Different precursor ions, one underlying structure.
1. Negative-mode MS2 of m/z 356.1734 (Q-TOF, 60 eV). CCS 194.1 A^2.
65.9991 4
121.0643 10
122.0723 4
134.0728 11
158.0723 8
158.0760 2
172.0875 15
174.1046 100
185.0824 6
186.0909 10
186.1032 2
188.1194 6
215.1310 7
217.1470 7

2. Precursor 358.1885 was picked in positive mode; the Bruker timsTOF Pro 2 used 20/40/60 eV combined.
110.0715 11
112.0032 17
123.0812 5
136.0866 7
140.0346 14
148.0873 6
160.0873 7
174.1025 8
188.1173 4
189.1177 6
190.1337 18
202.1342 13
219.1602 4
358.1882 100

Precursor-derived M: 357.1807 from 356.1734 as [M-H]-, 357.1812 from 358.1885 as [M+H]+.
1. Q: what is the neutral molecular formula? C18H23N5O3
2. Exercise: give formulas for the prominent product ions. from the [M+H]+ precursor, 202.1342 C12H16N3+; 190.1337 C11H16N3+; 140.0346 C6H6NO3+; 112.0032 C4H2NO3+; 110.0715 C5H8N3+
3. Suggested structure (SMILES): CCOc1cc(C(=O)N2CC(c3nc(C4CC4)n[nH]3)C(C3CC3)C2)on1
